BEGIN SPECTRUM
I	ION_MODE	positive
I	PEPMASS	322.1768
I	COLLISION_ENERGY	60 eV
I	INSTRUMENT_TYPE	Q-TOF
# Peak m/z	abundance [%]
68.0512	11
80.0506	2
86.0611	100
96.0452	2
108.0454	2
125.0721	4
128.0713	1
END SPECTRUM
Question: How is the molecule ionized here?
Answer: [M+H]+
Question: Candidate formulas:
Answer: C16H23N3O4 (+2.1 ppm), C17H19N7 (-2.1 ppm), C19H22F3N (-2.8 ppm), C17H24FN3S (+6.3 ppm), C16H26ClF2NO (+7.6 ppm); 26 CHNOPSFCl formulas within 10 ppm
Question: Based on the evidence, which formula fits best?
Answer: C16H23N3O4
Question: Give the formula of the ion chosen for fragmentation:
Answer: C16H24N3O4+
Question: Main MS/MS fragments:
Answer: 125.0721 C6H9N2O+, 86.0611 C4H8NO+, 68.0512 C4H6N+
Question: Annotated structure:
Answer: CC(=O)N1CC(O)CC1C(=O)NCc1ccnc(OC(C)C)c1
